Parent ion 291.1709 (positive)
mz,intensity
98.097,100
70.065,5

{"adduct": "[M+H]+", "candidate_formulas": "C9H22N8OS (-0.4 ppm), C13H23FN2O4 (-1.9 ppm), C16H22N2O3 (+2.0 ppm), C11H22F4N2O2 (+6.5 ppm), C13H26N2O3S (-9.6 ppm); 14 CHNOPSFCl formulas within 10 ppm", "formula": "C16H22N2O3", "smiles": "COC(=O)c1ccc(C)c(NC(=O)CN2CCCCC2)c1", "instrument": "Bruker timsTOF Pro 2", "collision_energy": "40 eV", "ccs": "174.3"}
